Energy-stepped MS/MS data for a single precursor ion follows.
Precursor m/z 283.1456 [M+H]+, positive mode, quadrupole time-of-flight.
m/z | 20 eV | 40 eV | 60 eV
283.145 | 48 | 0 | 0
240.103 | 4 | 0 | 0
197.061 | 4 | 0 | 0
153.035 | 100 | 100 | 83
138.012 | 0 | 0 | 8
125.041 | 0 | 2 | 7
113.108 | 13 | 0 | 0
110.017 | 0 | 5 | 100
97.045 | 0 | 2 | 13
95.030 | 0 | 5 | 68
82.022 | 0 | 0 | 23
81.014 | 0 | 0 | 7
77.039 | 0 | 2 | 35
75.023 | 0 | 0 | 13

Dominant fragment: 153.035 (C8H6FO2+) at low energy, 110.017 (C6H3FO+) at high energy.
fragments	153.035 C8H6FO2+, 113.108 C6H13N2+, 110.017 C6H3FO+, 97.045 C6H6F+, 95.030 C6H4F+, 82.022 C5H3F+, 77.039 C6H5+, 75.023 C6H3+
formula	C14H19FN2O3
smiles	COc1ccc(C(=O)N2CCN(CCO)CC2)c(F)c1
